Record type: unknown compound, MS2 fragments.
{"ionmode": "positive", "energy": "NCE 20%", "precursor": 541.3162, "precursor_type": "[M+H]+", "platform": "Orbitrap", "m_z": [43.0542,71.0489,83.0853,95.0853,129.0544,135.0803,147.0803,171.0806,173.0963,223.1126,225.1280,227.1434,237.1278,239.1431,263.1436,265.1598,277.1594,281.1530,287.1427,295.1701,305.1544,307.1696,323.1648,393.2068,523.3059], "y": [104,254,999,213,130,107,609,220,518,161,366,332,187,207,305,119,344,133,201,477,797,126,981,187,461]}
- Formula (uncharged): C32H44O7
- Anyone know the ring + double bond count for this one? 11
- Connectivity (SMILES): CC(C)C(=O)OCC(=O)C12OC(C3CCCCC3)OC1CC1C3CCC4=CC(=O)C=CC4(C)C3C(O)CC12C
- Give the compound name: Ciclesonide
